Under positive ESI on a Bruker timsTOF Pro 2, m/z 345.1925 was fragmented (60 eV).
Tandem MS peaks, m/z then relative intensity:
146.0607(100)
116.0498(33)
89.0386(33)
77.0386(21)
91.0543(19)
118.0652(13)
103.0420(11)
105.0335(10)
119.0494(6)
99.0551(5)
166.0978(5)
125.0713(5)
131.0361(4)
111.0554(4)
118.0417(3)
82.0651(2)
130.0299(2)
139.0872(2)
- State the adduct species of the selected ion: [M+H]+
- What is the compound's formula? C18H24N4O3
- Compound: 4-{[(3aR,7aS)-1-(2-methoxyethyl)-2-oxo-octahydro-1H-imidazo[4,5-c]pyridin-5-yl]methyl}-2-methoxybenzonitrile
- Annotation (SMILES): COCCN1C(=O)NC2CN(Cc3ccc(C#N)c(OC)c3)CCC21
